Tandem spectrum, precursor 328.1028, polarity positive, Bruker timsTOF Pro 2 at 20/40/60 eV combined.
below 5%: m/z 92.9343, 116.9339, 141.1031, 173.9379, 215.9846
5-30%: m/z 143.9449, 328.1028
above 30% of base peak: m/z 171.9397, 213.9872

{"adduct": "[M+H]+", "formula": "C14H22BrN3O", "smiles": "CC1CN(C(=O)c2cc(Br)cn2C(C)C)CC(C)N1"}
